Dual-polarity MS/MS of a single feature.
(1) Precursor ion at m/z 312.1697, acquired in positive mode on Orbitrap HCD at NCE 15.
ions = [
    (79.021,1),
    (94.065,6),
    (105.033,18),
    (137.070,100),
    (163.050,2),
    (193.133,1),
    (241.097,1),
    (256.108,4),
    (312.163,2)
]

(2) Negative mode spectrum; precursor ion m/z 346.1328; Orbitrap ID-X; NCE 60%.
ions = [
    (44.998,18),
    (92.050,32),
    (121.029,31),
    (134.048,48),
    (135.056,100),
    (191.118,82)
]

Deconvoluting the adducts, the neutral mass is 311.1624 from 312.1697 as [M+H]+; 311.1634 from 346.1328 as [M+Cl]-.
1. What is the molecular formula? C18H21N3O2
2. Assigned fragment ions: from the [M+Cl]- precursor, 191.118 C11H15N2O-, 135.056 C7H7N2O-, 92.050 C6H6N-
3. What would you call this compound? 2-benzoyl-2-tert-butyl-N-phenylhydrazinecarboxamide
4. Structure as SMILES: CC(C)(C)N(NC(=O)Nc1ccccc1)C(=O)c1ccccc1
